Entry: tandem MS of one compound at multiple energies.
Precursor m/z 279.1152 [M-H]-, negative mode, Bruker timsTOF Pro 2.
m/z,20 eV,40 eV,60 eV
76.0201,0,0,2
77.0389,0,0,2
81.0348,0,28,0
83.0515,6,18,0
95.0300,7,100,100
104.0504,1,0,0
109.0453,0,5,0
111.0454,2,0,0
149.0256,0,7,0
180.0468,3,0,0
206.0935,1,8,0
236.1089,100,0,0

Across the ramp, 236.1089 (C13H15FNO2-) is the base peak at the low end and 95.0300 (C6H4F-) at the high end.
MolecularFormula: C14H17FN2O3
Identify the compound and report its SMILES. NC(=O)C(NC(=O)C1CCCCO1)c1ccc(F)cc1
